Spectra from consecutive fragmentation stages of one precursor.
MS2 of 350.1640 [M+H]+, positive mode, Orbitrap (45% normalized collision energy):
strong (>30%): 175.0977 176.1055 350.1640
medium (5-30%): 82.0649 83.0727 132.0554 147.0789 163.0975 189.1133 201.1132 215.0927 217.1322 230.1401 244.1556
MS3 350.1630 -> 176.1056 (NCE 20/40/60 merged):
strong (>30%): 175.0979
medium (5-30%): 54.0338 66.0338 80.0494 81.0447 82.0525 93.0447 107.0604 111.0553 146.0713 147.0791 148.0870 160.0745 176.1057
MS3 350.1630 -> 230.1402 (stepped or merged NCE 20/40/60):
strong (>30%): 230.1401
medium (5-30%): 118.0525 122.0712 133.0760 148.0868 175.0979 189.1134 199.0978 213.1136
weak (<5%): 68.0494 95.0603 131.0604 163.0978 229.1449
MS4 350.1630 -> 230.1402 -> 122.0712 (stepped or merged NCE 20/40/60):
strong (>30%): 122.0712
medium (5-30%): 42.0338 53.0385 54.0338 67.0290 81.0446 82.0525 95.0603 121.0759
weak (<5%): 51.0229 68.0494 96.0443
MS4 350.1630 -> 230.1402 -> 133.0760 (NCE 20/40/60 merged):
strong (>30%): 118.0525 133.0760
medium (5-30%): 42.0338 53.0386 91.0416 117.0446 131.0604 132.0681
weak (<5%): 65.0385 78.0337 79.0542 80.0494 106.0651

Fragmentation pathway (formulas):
C16H24N5O2S+ -(C7H12NO2S)-> C9H12N4+
C16H24N5O2S+ -(C4H8O2S)-> C12H16N5+
Molecular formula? C16H23N5O2S. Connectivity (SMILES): C1CC(N(C)S(=O)(=O)C2CC2)CN1c1cc(C)nc2cc(C)nn12.
